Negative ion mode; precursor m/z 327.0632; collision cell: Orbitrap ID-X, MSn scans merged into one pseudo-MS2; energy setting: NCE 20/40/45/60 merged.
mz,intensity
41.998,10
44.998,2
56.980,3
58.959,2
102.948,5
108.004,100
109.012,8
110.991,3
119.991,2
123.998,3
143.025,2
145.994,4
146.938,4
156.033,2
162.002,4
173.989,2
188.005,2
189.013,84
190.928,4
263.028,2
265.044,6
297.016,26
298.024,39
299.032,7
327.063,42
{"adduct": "[M-H]-", "neutral_mass": "328.0704", "formula": "C17H16N2OS2", "fragments": "298.024 C15H10N2OS2-; 189.013 C9H5N2OS-; 108.004 C6H4S-", "smiles": "CCSc1cccc(C(=O)Nc2ccc3nc(C)sc3c2)c1"}
